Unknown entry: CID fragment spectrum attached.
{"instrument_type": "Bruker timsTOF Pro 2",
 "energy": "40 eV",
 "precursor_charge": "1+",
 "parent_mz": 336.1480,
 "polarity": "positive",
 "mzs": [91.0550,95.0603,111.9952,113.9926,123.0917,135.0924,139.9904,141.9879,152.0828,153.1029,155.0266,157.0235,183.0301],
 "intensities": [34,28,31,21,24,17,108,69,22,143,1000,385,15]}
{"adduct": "[M+H]+", "formula": "C17H22ClN3O2", "smiles": "COc1ccc(CNCC2CCOC2c2cnn(C)c2)c(Cl)c1"}
